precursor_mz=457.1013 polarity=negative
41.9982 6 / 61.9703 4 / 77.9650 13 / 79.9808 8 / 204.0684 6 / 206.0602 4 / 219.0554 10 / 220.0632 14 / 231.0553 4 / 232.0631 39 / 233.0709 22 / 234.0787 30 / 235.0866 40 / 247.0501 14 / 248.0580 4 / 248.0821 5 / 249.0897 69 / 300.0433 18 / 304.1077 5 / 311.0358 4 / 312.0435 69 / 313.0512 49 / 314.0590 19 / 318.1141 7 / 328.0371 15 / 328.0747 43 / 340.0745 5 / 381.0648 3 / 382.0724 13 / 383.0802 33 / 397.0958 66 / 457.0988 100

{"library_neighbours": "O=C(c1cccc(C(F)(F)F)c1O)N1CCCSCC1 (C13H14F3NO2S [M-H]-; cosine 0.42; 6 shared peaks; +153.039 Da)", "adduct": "[M-H]-", "formula": "C21H22N4O4S2", "fragments": "397.0958 C19H17N4O4S-, 328.0747 C16H14N3O3S-, 314.0590 C15H12N3O3S-, 312.0435 C15H10N3O3S-, 77.9650 NO2S-", "name": "4-{[8-METHOXY-2-(THIOMORPHOLINE-4-CARBONYL)QUINOLIN-4-YL]AMINO}BENZENE-1-SULFONAMIDE", "smiles": "COc1cccc2c(Nc3ccc(S(N)(=O)=O)cc3)cc(C(=O)N3CCSCC3)nc12", "instrument": "Orbitrap ID-X, MSn scans merged into one pseudo-MS2", "collision_energy": "NCE 20/40/45/60 merged"}
